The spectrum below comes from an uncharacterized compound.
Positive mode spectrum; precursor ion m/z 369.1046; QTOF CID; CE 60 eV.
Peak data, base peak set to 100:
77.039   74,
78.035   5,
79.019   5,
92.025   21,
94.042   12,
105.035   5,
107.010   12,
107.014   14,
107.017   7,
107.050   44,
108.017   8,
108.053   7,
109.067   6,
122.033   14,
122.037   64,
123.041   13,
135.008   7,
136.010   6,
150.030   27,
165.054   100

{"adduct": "[M+H]+", "neutral_mass": "368.0984", "precursor_ion": "C17H16F3N2O4+", "fragments": "165.054 C9H9O3+, 107.017 C6H2FN+, 94.042 C6H6O+, 92.025 C6H4O+, 77.039 C6H5+", "diagnostic_ions": "77.039 = phenyl", "formula": "C17H15F3N2O4", "rdbe": "10", "groups": "amide; methoxy; benzene ring; aryl fluoride", "smiles": "COc1ccc(OC)c(C(=O)NCC(=O)Nc2ccc(F)c(F)c2F)c1"}
